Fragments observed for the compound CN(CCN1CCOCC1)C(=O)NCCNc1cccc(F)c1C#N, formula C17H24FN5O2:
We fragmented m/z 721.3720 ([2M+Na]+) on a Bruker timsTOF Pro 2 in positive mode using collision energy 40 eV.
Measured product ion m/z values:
167.117 (47), 372.180 (999)
